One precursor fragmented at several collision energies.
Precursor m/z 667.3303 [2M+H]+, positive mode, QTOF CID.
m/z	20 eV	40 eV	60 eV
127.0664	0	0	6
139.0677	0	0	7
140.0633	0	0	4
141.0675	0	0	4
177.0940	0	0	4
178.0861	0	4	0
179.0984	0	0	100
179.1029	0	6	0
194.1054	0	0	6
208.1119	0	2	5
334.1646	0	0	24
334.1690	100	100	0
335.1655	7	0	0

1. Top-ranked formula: C16H20FN5O2
2. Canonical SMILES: Cc1cnc(NC2CCN(c3cc(=O)n(C)c(=O)n3C)C2)c(F)c1
